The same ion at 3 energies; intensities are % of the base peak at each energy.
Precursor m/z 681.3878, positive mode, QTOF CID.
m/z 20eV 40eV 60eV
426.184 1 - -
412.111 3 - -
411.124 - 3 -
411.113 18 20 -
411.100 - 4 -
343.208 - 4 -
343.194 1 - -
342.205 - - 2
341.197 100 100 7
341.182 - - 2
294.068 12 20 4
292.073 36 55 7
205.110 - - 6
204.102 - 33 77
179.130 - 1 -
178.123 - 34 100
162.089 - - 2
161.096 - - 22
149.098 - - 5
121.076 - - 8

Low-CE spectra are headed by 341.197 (C19H25N4O2+); high-CE spectra are headed by 178.123 (C11H16NO+).
{"adduct": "[2M+H]+", "formula": "C19H24N4O2", "smiles": "COc1cccc2c1CCN(C(=O)NC1CCc3[nH]ncc3C1)CC2"}
